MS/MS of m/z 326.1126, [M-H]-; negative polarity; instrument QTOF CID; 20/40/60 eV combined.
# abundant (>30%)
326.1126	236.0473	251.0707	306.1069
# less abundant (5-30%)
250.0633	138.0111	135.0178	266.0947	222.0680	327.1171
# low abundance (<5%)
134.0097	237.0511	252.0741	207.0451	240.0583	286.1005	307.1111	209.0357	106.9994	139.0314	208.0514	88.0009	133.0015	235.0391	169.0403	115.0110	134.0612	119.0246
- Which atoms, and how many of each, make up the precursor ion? C15H15F3N3O2-
- Precursor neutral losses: FH (hydrogen fluoride) to 306.1069
- Molecular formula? C15H16F3N3O2
- How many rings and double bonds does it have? 8
- Enter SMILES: COc1ccc(C)cc1C(C)NC(=O)c1nc[nH]c1C(F)(F)F
- What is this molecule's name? N-[(1S)-1-(2-methoxy-5-methylphenyl)ethyl]-5-(trifluoromethyl)-1H-imidazole-4-carboxamide
